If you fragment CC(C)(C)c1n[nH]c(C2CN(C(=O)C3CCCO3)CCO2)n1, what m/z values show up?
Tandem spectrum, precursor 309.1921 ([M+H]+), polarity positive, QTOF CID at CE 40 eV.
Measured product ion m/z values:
211.1559 100 C10H19N4O+
168.1131 52 C8H14N3O+
71.0493 43 C4H7O+
140.1186 38 C7H14N3+
193.1457 9 C10H17N4+
152.1180 9 C8H14N3+
184.0977 8 C9H14NO3+
142.0861 7 C7H12NO2+
